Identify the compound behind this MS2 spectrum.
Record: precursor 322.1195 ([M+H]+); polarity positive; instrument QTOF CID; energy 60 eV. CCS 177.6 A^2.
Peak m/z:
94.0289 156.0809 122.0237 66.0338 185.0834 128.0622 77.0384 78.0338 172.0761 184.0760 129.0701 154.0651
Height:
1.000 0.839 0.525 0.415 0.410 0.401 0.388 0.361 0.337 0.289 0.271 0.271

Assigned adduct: [M+H]+. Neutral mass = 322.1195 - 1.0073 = 321.1122 Da.
Note: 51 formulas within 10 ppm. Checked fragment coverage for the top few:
C11H15N9OS +0.6 ppm, 100%
C15H16FN3O4 -0.8 ppm, 100%
C18H15N3O3 +2.7 ppm, 100%
Fragment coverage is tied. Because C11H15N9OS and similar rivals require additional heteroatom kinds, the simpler C18H15N3O3 is chosen (+2.7 ppm; RDBE 13).
Given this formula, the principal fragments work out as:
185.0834 C12H11NO+, loss of C6H5N2O2
156.0809 C11H10N+, loss of C7H6N2O3
122.0237 C6H4NO2+, loss of C12H12N2O
94.0289 C5H4NO+, loss of C13H12N2O2
78.0338 C5H4N+, loss of C13H12N2O3
77.0384 C6H5+, loss of C12H11N3O3; phenyl
66.0338 C4H4N+, loss of C14H12N2O3
Taken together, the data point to 2-oxo-N-[(2-phenoxypyridin-4-yl)methyl]-1,2-dihydropyridine-4-carboxamide (C18H15N3O3; O=C(NCc1ccnc(Oc2ccccc2)c1)c1cc[nH]c(=O)c1).
